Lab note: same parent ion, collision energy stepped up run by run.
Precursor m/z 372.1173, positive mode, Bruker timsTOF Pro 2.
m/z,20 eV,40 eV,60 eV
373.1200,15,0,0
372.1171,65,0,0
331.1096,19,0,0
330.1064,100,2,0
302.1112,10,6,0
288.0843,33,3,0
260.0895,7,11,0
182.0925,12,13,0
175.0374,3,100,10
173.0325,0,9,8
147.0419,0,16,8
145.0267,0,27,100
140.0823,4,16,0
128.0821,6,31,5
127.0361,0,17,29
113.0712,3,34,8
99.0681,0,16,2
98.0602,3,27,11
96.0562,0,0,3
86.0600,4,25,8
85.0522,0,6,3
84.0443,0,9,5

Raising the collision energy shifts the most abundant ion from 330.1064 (C14H15F3N3O3+) to 145.0267 (C7H4F3+).
Adduct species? [M+H]+. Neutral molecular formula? C16H16F3N3O4. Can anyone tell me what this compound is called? 1-[2-(5-methyl-1,2,4-oxadiazol-3-yl)morpholin-4-yl]-2-[3-(trifluoromethyl)phenoxy]ethan-1-one. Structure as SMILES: Cc1nc(C2CN(C(=O)COc3cccc(C(F)(F)F)c3)CCO2)no1.
